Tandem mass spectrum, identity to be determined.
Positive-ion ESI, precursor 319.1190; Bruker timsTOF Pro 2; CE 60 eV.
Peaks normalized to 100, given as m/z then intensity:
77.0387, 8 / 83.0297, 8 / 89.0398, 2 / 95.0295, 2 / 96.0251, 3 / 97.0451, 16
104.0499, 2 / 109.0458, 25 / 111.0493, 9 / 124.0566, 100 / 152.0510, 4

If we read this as [M+H]+, the neutral should be 319.1190 - 1.0073 = 318.1117 Da.
formula_candidates=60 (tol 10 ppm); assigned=C15H15FN4O3; error=-3.4 ppm; rdbe=10
Fragment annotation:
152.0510 C8H7FNO+, loss of C7H9N3O2
124.0566 C7H7FN+, loss of C8H9N3O3
109.0458 C7H6F+, loss of C8H10N4O3; fluorobenzyl
97.0451 C6H6F+, loss of C9H10N4O3
77.0387 C6H5+, loss of C9H11FN4O3; phenyl
Likely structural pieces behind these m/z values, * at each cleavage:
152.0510 *C(=O)Nc1ccc(F)cc1C
124.0566 *Nc1ccc(F)cc1C
109.0458 *c1ccc(F)cc1C
97.0451 *c1ccc(F)cc1*
Conclusion: N-[(3-cyclopropyl-1,2,4-oxadiazol-5-yl)methyl]-N'-(4-fluoro-2-methylphenyl)ethanediamide, C15H15FN4O3, Cc1cc(F)ccc1NC(=O)C(=O)NCc1nc(C2CC2)no1.
